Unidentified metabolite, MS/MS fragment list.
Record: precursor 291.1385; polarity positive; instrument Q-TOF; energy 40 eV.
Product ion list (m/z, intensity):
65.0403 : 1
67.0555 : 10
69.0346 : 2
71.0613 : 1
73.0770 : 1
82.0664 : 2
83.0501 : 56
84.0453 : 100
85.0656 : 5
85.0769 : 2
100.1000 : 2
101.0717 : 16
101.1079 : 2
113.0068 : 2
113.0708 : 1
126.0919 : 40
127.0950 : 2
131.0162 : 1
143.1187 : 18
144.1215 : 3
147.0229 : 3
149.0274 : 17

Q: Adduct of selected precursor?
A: [M+H]+
Q: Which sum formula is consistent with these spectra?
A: C12H22N2O4S
Q: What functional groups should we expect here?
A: lactam, sulfonamide
Q: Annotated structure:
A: CC(C)N1CC(NS(=O)(=O)CC2CCOC2)CC1=O
